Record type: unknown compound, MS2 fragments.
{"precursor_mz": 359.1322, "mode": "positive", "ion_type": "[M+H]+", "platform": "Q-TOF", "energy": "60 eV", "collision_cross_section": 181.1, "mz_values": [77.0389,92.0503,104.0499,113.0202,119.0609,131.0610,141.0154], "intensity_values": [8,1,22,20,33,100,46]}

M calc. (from [M+H]+): 359.1322 - 1.0073 = 358.1249 Da
formula_candidates=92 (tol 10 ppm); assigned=C18H16F2N4O2; error=+2.2 ppm; rdbe=12
Breaking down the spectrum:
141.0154 C7H3F2O+, loss of C11H14N4O
119.0609 C7H7N2+, loss of C11H10F2N2O2
113.0202 C6H3F2+, loss of C12H14N4O2
77.0389 C6H5+, loss of C12H12F2N4O2; phenyl
Pretty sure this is CN(Cc1nc2ccccc2[nH]1)C(=O)CNC(=O)c1cc(F)cc(F)c1 - formula checks out as C18H16F2N4O2.
